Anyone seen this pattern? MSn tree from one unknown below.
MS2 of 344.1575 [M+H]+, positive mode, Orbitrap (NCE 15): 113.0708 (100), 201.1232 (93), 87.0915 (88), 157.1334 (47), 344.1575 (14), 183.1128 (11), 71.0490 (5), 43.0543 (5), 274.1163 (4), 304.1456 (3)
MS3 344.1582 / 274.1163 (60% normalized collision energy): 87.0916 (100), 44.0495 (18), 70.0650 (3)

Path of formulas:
C16H21F3N3O2+, minus C4H6O gives C12H15F3N3O+
formula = C16H20F3N3O2
smiles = CC(C)C(=O)N1CCN(C(=O)Nc2ccccc2C(F)(F)F)CC1
